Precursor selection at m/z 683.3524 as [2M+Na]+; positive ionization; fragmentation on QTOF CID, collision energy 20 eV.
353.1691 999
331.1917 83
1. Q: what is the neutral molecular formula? C16H22N6O2
2. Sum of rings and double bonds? 9
